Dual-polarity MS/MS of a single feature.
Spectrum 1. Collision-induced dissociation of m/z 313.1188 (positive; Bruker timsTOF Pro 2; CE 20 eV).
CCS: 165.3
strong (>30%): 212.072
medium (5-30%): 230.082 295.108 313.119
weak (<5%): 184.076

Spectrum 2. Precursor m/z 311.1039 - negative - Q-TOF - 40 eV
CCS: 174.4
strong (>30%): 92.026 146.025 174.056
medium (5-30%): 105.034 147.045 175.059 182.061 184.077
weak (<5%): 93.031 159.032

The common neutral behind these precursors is 312.1115 from 313.1188 as [M+H]+, 312.1112 from 311.1039 as [M-H]-.
{"formula": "C17H16N2O4", "fragments": "from the [M-H]- precursor, 184.077 C12H10NO-; 174.056 C10H8NO2-; 146.025 C8H4NO2-; 105.034 C7H5O-; 92.026 C6H4O-", "smiles": "c1ncccc1COc1cccc(C(=O)NC2(C(=O)O)CC2)c1", "name": "1-{3-[(pyridin-3-yl)methoxy]benzamido}cyclopropane-1-carboxylic acid"}
